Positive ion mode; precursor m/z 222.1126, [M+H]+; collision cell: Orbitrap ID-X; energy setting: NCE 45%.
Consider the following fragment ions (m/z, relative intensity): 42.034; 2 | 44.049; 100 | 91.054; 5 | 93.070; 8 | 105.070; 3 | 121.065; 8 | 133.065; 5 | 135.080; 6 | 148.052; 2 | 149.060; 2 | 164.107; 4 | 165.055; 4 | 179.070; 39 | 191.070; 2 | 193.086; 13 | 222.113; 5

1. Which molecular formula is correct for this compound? C12H15NO3
2. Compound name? Hydrocotarnine
3. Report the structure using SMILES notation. COc1c2c(cc3c1OCO3)CCN(C)C2
4. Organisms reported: Corydalis ophiocarpa, Corydalis ochotensis and others
